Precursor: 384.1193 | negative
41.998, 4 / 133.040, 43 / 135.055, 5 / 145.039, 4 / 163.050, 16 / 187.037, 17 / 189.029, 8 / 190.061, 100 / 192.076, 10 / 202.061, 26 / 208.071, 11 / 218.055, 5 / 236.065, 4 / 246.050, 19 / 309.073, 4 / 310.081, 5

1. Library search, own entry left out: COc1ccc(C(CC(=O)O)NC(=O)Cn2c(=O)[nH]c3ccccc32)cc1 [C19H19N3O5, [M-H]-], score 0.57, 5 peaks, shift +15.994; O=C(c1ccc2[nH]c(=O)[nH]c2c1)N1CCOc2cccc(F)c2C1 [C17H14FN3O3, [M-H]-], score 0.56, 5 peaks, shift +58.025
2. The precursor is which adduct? [M-H]-
3. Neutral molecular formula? C19H19N3O6
4. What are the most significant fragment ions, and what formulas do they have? 246.050 C11H8N3O4-; 202.061 C10H8N3O2-; 190.061 C9H8N3O2-; 163.050 C8H7N2O2-; 133.040 C7H5N2O-
5. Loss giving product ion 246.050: C8H10O2
6. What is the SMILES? COc1cccc(C2C3=C(COC3=O)Nc3c2c(=O)n(C)c(=O)n3C)c1OC
7. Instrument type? Orbitrap ID-X
8. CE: NCE 60
